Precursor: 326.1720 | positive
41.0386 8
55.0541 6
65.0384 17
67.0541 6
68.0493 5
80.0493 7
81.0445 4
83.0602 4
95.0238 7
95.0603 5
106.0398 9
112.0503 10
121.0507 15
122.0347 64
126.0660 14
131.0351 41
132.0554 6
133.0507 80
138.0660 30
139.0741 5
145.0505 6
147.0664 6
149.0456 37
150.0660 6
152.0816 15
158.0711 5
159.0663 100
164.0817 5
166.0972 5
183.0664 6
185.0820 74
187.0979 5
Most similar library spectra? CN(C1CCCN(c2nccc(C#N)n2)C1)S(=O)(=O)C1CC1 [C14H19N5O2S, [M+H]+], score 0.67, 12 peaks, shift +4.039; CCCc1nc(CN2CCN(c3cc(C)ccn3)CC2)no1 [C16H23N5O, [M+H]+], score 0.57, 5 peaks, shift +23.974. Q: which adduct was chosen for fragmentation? [M+H]+. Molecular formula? C16H19N7O. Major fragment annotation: 185.0820 C10H9N4+; 159.0663 C8H7N4+; 133.0507 C6H5N4+. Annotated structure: C1CC(c2nn(C)c(=O)n2C2CC2)CCN1c1nccc(C#N)n1. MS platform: Orbitrap ID-X. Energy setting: NCE 60.
